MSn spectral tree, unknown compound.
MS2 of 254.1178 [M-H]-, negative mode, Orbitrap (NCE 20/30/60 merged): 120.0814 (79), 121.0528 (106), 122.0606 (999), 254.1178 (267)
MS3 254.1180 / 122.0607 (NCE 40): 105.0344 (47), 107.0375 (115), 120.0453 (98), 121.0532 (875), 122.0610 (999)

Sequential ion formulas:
C16H16NO2-, minus C9H8O gives C7H8NO-
Determine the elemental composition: C16H17NO2. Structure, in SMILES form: Cc1ccc(O)c(NC(=O)CCc2ccccc2)c1.
